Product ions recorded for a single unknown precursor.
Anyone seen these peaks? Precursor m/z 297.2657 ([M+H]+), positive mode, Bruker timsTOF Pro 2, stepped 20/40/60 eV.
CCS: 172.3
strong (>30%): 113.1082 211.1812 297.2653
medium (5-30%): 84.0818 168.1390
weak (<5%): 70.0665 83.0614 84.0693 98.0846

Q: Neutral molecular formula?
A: C16H32N4O
Q: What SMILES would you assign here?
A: C(C)C(CC)C(=O)N1CCN(CCN2CCNCC2)CC1
Q: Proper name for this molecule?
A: 2-ethyl-1-{4-[2-(piperazin-1-yl)ethyl]piperazin-1-yl}butan-1-one
